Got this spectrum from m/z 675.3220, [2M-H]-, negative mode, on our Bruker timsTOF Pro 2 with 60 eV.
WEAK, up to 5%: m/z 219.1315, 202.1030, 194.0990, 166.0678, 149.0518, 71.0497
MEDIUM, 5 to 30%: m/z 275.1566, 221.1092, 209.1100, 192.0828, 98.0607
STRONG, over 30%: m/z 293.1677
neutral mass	338.1642
formula	C17H23FN2O4
fragments	275.1566 C16H20FN2O-, 221.1092 C12H14FN2O-, 209.1100 C11H14FN2O-, 192.0828 C11H11FNO-, 98.0607 C5H8NO-
smiles	CC(C(=O)O)C(=O)NC(C)c1cc(F)ccc1N1CCC(O)CC1
